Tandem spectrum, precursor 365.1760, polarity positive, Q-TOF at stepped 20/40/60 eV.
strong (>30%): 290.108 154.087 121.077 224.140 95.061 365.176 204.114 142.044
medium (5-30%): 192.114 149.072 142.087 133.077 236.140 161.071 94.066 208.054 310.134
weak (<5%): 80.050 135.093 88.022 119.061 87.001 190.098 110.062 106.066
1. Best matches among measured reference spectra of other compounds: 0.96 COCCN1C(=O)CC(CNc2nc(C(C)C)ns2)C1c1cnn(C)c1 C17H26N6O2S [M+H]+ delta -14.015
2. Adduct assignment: [M+H]+
3. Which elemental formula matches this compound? C16H24N6O2S
4. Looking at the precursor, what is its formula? C16H25N6O2S+
5. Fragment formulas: 290.108 C13H16N5OS+; 154.087 C8H12NO2+; 121.077 C7H9N2+
6. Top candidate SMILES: CCc1nsc(NCC2CC(=O)N(CCOC)C2c2cnn(C)c2)n1
